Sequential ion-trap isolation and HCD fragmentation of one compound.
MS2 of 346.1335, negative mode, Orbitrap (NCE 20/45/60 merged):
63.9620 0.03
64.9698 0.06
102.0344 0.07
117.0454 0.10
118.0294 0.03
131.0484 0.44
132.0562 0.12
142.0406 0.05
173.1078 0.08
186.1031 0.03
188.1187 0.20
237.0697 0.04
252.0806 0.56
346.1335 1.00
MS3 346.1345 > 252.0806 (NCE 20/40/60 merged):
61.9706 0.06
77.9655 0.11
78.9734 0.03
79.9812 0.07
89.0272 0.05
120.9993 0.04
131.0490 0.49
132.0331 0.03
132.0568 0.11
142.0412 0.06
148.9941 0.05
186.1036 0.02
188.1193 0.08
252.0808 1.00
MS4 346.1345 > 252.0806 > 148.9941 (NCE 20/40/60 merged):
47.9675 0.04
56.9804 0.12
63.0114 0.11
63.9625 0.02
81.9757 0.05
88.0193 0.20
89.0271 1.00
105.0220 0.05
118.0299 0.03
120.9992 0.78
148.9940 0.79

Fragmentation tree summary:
C16H20N5O2S- -(C5H6N2)-> C11H14N3O2S- -(C4H11N2O)-> C7H3NOS-
{"adduct": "[M-H]-", "formula": "C16H21N5O2S", "smiles": "CCCCNc1cc(C#N)ccc1S(=O)(=O)NCCc1cn[nH]c1"}
